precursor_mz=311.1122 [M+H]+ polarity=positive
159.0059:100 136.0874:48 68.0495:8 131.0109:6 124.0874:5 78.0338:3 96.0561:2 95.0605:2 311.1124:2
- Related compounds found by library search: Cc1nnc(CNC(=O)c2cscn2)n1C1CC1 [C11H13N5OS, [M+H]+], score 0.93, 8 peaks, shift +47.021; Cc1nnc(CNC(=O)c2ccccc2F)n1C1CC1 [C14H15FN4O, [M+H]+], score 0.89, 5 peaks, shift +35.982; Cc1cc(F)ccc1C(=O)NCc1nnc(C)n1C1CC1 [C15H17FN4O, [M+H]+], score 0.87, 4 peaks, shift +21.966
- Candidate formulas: C10H19ClN4O5 (+1.7 ppm), C14H13F3N4O (+2.5 ppm), C11H19F5O2S (+7.5 ppm); 47 CHNOPSFCl formulas within 10 ppm
- Molecular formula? C14H13F3N4O
- Loss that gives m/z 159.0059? C7H12N4
- Calc. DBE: 9
- Which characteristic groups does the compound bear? amide; benzene ring; aryl fluoride
- Identify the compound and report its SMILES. Cc1nnc(CNC(=O)c2cc(F)c(F)cc2F)n1C1CC1
- Best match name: N-[(4-cyclopropyl-5-methyl-4H-1,2,4-triazol-3-yl)methyl]-2,4,5-trifluorobenzamide
- Instrument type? Bruker timsTOF Pro 2
- Energy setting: 40 eV
- CCS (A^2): 167.4
